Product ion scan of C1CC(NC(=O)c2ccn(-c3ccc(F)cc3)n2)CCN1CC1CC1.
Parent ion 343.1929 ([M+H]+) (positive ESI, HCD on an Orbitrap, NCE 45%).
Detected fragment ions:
55.054;56 "C4H7+" / 84.080;79 "C5H10N+" / 110.096;10 "C7H12N+" / 138.127;100 "C9H16N+" / 153.071;12 / 189.045;15 "C10H6FN2O+" / 207.056;29
